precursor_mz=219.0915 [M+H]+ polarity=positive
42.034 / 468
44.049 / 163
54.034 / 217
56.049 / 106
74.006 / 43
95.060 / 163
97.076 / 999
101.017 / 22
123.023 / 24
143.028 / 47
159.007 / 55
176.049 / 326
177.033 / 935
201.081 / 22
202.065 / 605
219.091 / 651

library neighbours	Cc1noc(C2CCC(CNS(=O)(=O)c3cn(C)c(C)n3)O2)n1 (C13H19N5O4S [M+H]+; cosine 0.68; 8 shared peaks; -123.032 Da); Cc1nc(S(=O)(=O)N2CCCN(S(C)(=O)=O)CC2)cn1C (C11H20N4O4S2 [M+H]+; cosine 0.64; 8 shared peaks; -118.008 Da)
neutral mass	218.0837
formula	C7H14N4O2S
smiles	Cc1nc(S(=O)(=O)NCCN)cn1C
instrument	Orbitrap ID-X, MSn scans merged into one pseudo-MS2
collision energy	stepped or merged NCE 20/30/40/60
